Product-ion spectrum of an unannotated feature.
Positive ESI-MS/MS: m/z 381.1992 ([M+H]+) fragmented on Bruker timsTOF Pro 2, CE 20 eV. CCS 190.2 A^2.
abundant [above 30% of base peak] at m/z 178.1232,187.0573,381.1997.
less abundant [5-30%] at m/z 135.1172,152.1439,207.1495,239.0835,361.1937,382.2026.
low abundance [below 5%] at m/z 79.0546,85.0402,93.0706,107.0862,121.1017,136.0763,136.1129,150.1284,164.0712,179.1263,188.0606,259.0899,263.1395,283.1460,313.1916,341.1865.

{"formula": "C20H26F2N2O3", "rdbe": "8", "smiles": "COc1ccc(CNC(=O)N2CC3(CC=CC3)C2C(C)C)cc1OC(F)F", "name": "N-{[3-(difluoromethoxy)-4-methoxyphenyl]methyl}-1-(propan-2-yl)-2-azaspiro[3.4]oct-6-ene-2-carboxamide"}
